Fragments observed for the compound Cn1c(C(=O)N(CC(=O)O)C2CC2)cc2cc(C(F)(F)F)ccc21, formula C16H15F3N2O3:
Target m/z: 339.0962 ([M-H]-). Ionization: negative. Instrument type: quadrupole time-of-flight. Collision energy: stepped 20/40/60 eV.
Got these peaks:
m/z | relative abundance | Ion
96.0449 | 6 | C5H6NO-
144.0251 | 4 | 
178.0467 | 11 | C10H6F2N-
184.0373 | 44 | C9H5F3N-
196.0376 | 29 | C10H5F3N-
198.0532 | 100 | C10H7F3N-
210.0532 | 3 | C11H7F3N-
212.0685 | 8 | 
238.0841 | 2 | 
255.0743 | 3 | C15H9F2N2-
265.0945 | 4 | C14H12F3N2-
267.1108 | 55 | C14H14F3N2-
277.0947 | 2 | C15H12F3N2-
293.0895 | 2 | C15H12F3N2O-
295.1056 | 64 | C15H14F3N2O-
339.0954 | 64 | C16H14F3N2O3-
CCS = 177.9
